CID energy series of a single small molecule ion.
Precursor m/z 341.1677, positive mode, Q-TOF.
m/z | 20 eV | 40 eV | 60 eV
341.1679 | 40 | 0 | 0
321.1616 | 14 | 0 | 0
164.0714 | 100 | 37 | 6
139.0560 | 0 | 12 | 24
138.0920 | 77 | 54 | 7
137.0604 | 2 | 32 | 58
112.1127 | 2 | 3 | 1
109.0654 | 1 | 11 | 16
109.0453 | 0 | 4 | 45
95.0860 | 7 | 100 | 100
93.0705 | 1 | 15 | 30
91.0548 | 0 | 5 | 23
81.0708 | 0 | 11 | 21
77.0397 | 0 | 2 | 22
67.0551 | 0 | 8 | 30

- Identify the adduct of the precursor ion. [M+H]+
- What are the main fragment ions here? 321.1616 C17H22FN2O3+; 109.0453 C7H6F+; 95.0860 C7H11+; 81.0708 C6H9+; 67.0551 C5H7+
- Neutral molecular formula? C17H22F2N2O3
- SMILES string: c1cc(OC)cc(CNC(=O)N2CCC3CCCC32)c1OC(F)F
